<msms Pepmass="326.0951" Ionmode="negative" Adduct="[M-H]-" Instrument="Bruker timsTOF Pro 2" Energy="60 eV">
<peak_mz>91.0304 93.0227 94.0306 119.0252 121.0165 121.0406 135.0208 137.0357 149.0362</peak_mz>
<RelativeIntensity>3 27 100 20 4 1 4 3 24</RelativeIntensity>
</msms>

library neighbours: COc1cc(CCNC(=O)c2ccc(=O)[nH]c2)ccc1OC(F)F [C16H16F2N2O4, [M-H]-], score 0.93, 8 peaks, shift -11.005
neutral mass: 327.1019
formula: C17H14FN3O3
rdbe: 12
smiles: C(=O)(NCCc1coc(-c2ccc(F)cc2)n1)c1ccc(O)nc1
